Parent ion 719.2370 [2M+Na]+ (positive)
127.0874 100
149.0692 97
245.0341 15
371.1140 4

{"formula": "C16H17FN4O4", "fragments": "127.0874 C6H11N2O+", "name": "1-(2-fluorophenyl)-4-hydroxy-N-[3-(2-oxo-1,3-oxazolidin-3-yl)propyl]-1H-pyrazole-3-carboxamide", "smiles": "O=C(NCCCN1CCOC1=O)c1nn(-c2ccccc2F)cc1O", "instrument": "Bruker timsTOF Pro 2", "collision_energy": "60 eV", "ccs": "238.6"}
